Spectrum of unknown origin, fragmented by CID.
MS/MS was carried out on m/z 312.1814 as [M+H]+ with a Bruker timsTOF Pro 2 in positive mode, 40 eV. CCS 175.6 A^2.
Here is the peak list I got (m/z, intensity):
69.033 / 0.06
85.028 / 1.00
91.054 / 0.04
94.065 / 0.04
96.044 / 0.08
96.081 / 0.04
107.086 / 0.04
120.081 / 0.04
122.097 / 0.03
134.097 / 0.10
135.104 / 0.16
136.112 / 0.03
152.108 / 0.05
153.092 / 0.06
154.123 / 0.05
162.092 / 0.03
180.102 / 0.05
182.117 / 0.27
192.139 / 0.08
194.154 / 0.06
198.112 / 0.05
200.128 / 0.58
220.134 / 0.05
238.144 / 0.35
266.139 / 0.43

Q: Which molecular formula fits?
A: C16H25NO5
Q: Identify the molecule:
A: (2S)-2-[1-(2-ethoxycyclopropanecarbonyl)piperidin-4-yl]oxolane-3-carboxylic acid
Q: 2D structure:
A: CCOC1CC1C(=O)N1CCC(C2OCCC2C(=O)O)CC1
